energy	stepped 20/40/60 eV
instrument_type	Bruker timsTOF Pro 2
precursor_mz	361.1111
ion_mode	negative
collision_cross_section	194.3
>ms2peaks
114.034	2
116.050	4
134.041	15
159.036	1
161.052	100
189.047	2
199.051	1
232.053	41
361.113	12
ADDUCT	[M-H]-
FORMULA	C20H15FN4O2
GROUPS	amide, nitrile, benzene ring, pyridine, aryl fluoride
SMILES	N#Cc1ccc(CCNC(=O)C(=O)Nc2cnc3c(F)cccc3c2)cc1
